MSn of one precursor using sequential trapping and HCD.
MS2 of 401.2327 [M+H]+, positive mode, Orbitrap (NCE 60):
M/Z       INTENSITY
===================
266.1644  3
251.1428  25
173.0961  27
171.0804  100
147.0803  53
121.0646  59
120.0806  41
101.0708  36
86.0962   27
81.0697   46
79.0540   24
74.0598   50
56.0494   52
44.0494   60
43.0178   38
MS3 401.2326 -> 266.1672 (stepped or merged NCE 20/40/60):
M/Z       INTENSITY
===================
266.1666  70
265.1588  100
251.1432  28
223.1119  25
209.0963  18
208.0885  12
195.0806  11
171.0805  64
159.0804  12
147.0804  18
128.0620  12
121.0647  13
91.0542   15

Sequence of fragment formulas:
C24H33O5+ -(C5H11O4)-> C19H22O+
1. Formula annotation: C24H32O5
2. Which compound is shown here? deprodone propionate
3. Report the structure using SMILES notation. CCC(=O)OC1(C(C)=O)CCC2C3CCC4=CC(=O)C=CC4(C)C3C(O)CC21C
